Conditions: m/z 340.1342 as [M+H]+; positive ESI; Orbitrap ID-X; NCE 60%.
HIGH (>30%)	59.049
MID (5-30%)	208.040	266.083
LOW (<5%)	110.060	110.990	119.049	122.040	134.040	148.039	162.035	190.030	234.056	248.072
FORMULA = C20H18FNO3
PRECURSOR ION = C20H19FNO3+
FRAGMENTS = 190.030 C10H5FNO2+; 59.049 C3H7O+
SMILES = COCCn1cc(C(=O)c2ccc(C)cc2)c(=O)c2cc(F)ccc21
